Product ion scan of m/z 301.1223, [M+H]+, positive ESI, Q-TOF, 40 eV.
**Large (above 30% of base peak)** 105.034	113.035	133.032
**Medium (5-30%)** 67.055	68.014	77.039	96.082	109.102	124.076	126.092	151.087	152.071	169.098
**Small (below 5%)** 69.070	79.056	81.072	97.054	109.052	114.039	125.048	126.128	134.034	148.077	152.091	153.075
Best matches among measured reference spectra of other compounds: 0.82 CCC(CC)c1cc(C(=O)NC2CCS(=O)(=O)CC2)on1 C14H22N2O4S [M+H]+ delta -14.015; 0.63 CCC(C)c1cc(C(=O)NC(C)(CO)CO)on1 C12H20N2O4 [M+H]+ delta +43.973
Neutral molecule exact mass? 300.1144
Formulas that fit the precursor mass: C10H21FN2O5S (-1.7 ppm), C13H20N2O4S (+2.2 ppm), C9H13F5N6 (+9.5 ppm); 43 CHNOPSFCl formulas within 10 ppm
What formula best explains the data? C13H20N2O4S
Give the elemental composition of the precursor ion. C13H21N2O4S+
Assigned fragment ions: 169.098 C8H13N2O2+; 152.071 C8H10NO2+; 151.087 C8H11N2O+; 133.032 C5H9O2S+; 124.076 C7H10NO+; 113.035 C4H5N2O2+; 105.034 C7H5O+; 68.014 C3H2NO+
Rings/DBs: 5
Q: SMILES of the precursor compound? CCC(C)c1cc(C(=O)NC2CCS(=O)(=O)CC2)on1
